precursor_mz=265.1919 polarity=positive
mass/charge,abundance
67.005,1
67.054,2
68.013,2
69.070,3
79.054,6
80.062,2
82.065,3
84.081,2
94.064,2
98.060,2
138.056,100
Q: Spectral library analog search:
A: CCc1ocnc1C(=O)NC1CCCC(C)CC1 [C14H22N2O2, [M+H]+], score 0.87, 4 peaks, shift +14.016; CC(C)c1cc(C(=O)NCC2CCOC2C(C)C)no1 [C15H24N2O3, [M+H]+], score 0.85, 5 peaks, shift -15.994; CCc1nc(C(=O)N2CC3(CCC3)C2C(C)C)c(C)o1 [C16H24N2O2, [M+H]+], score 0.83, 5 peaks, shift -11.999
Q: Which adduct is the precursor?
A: [M+H]+
Q: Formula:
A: C15H24N2O2
Q: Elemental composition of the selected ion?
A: C15H25N2O2+
Q: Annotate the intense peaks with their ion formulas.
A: 138.056 C7H8NO2+; 79.054 C6H7+
Q: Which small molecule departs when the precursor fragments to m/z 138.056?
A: C8H17N
Q: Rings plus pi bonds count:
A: 5
Q: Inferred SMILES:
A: CCC1CCCCCN1C(=O)c1cc(C(C)C)on1
Q: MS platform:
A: Bruker timsTOF Pro 2
Q: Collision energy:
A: 60 eV
Q: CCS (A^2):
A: 162.6
